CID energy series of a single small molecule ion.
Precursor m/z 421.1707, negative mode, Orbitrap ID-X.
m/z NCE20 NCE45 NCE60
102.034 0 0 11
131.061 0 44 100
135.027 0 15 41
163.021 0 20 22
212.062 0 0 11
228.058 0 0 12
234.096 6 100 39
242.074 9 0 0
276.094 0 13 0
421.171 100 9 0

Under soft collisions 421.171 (C23H25N4O2S-) leads; under hard collisions 131.061 (C8H7N2-) leads.
adduct	[M-H]-
fragments	276.094 C14H16N2O2S-; 234.096 C13H16NOS-; 163.021 C9H7OS-; 135.027 C8H7S-; 131.061 C8H7N2-; 102.034 C7H4N-
formula	C23H26N4O2S
smiles	C1CCN(C(=O)c2cc3c(s2)CCC(C(=O)NCc2nc4ccccc4n2C)C3)C1
